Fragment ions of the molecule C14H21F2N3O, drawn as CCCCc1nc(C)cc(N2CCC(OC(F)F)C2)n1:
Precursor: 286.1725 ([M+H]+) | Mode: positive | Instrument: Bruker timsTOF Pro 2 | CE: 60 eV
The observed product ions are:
94.0657 214
107.0609 102
108.0685 111
148.0883 251
149.1000 75
174.1037 175
175.1116 130
176.1188 195
178.1346 999
188.1193 79
218.1658 529
CCS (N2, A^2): 169.3
